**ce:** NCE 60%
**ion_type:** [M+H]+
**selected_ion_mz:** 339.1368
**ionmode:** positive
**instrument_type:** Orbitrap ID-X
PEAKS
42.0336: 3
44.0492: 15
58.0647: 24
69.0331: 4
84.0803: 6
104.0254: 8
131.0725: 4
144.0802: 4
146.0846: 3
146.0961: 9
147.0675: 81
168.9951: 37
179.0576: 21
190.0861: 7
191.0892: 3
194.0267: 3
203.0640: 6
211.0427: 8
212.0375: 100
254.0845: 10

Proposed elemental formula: C16H22N2O4S
Tentative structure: CC(C)S(=O)(=O)c1cccc(C(=O)N2CCNC(=O)C2(C)C)c1
